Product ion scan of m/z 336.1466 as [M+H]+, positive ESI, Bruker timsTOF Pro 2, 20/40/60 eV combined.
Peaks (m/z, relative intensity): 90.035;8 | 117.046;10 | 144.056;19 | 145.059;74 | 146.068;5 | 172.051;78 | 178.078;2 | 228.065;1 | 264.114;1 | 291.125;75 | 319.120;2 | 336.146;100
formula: C18H17N5O2
smiles: NC(=O)C(Cc1ccccc1)NC(=O)c1cccc(-n2cncn2)c1
